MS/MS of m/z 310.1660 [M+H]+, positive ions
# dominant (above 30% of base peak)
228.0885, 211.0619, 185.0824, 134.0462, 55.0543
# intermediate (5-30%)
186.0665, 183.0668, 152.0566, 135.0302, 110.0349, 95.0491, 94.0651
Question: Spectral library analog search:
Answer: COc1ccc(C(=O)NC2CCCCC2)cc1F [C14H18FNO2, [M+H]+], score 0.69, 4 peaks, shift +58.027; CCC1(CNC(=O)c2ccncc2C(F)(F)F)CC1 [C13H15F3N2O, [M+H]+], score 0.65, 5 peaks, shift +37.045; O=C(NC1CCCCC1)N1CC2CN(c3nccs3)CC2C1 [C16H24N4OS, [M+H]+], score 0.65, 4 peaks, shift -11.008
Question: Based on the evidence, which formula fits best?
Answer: C17H19N5O
Question: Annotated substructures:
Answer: benzene ring; imidazole; pyrimidine
Question: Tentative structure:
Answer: c1ccc(Oc2nc(NC3CCCCC3)c3[nH]cnc3n2)cc1
Question: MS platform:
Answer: Orbitrap ID-X
Question: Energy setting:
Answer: NCE 60
